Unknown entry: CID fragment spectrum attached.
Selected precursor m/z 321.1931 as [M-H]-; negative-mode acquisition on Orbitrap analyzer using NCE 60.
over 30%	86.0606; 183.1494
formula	C16H26N4O3
rdbe	6
groups	amide; urea; piperidine
smiles	Cc1noc(C)c1NC(=O)N1CCCC(CNC(=O)C(C)C)C1
